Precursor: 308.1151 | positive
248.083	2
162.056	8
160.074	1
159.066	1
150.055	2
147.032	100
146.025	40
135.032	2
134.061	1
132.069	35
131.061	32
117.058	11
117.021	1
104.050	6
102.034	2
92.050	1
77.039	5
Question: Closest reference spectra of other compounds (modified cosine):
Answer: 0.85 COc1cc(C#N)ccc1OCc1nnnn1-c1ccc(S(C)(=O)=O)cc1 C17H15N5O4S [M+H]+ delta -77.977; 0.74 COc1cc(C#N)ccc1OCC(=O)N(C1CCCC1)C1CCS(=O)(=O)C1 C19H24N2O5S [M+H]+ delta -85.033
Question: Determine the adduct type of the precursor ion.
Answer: [M+H]+
Question: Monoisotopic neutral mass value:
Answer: 307.1069
Question: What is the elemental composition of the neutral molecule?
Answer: C16H13N5O2
Question: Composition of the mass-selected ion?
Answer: C16H14N5O2+
Question: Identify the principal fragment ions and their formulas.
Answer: 162.056 C9H8NO2+, 146.025 C8H4NO2+, 117.058 C8H7N+, 104.050 C7H6N+, 77.039 C6H5+
Question: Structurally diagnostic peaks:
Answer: 77.039 = phenyl
Question: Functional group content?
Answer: methoxy, nitrile, benzene ring
Question: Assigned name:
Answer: 3-methoxy-4-[(1-phenyl-1H-1,2,3,4-tetrazol-5-yl)methoxy]benzonitrile
Question: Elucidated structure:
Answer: COc1cc(C#N)ccc1OCc1nnnn1-c1ccccc1
Question: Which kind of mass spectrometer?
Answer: Bruker timsTOF Pro 2
Question: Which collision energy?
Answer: 40 eV
Question: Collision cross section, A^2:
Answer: 173.7
